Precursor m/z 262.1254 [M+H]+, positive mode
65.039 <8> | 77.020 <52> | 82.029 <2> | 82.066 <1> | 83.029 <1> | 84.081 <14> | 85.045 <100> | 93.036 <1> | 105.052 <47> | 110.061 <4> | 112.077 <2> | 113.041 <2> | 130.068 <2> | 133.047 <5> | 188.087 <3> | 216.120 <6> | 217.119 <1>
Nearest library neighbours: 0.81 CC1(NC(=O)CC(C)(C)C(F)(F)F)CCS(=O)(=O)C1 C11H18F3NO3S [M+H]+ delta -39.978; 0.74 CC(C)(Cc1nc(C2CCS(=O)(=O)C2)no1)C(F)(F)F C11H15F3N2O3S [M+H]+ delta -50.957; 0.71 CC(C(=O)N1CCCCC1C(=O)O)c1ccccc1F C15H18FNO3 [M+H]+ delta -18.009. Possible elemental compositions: C12H17F2NO3 (+1.8 ppm), C8H16FN7S (+3.6 ppm), C7H18ClF2N5O (+5.1 ppm), C15H16FNO2 (+6.2 ppm), C12H20FNO2S (-6.7 ppm); 11 CHNOPSFCl formulas within 10 ppm. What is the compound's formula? C12H17F2NO3. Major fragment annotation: 105.052 C5H7F2+, 85.045 C5H6F+, 84.081 C5H10N+, 77.020 C3H3F2+, 65.039 C5H5+. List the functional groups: carboxylic acid, amide, piperidine. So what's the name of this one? 1-[1-(difluoromethyl)cyclobutanecarbonyl]piperidine-3-carboxylic acid. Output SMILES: FC(F)C1(C(=O)N2CCCC(C(=O)O)C2)CCC1. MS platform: Bruker timsTOF Pro 2. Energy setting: 40 eV. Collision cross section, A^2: 149.9.
